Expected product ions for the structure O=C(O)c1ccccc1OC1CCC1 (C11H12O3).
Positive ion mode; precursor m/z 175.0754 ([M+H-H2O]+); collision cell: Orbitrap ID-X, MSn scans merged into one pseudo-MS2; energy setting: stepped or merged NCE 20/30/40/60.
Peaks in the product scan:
51.023   32, 55.054   46, 65.038   70, 77.038   24, 91.054   29, 95.049   15, 105.033   38, 121.028   100, 133.028   56, 147.081   17, 175.076   29
